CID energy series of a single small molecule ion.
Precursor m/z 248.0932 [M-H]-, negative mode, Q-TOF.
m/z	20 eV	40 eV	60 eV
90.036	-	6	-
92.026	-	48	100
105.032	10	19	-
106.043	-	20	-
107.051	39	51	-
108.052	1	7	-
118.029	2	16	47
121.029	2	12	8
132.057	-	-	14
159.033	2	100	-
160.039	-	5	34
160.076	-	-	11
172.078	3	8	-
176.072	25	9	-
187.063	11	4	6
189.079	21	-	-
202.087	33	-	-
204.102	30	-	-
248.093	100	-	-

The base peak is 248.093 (C13H14NO4-) when the collision energy is low and 92.026 (C6H4O-) when it is high.
Formula: C13H15NO4
Smiles: COc1ccc(C(=O)N2CCCC2C(=O)O)cc1
